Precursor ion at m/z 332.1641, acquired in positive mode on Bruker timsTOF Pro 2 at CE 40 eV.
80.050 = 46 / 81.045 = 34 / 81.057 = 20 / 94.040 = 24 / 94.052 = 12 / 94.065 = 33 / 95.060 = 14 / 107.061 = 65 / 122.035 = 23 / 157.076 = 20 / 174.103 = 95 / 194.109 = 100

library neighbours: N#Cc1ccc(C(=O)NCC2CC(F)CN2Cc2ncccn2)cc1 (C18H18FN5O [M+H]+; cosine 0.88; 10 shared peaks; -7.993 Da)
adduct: [M+H]+
candidate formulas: C12H19F2N7O2 (0.0 ppm), C14H22F5NO2 (-0.7 ppm), C15H18FN7O (+3.4 ppm); 43 CHNOPSFCl formulas within 10 ppm
formula: C15H18FN7O
fragments: 194.109 C10H13FN3+, 174.103 C10H12N3+, 107.061 C6H7N2+
rdbe: 10
smiles: Nc1nccnc1C(=O)NCC1CC(F)CN1Cc1ncccn1
